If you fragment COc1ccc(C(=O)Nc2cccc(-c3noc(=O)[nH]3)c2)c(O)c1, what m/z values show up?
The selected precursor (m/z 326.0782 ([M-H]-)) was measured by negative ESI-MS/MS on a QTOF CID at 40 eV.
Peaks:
mass <- c(90.0353, 131.0489, 132.0573, 133.0163, 133.0409, 135.0095, 148.0416, 158.0362, 175.0378, 176.0472, 249.0529, 283.0734)
RelativeIntensity <- c(11, 5, 100, 3, 4, 4, 8, 2, 3, 70, 2, 3)
